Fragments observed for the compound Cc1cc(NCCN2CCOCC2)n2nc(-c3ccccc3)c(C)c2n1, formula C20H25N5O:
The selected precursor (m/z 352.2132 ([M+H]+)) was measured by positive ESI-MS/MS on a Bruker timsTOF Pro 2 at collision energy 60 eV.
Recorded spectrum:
strong (>30%): 114.0919
medium (5-30%): 70.0658 84.0814 86.0970
weak (<5%): 162.1033
CCS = 188.6
